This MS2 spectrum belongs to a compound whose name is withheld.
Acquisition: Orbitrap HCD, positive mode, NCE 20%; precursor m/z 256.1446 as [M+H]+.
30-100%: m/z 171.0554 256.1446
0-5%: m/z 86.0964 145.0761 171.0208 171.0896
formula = C15H17N3O
smiles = O=C(Nc1cnc2ccccc2c1)NC1CCCC1
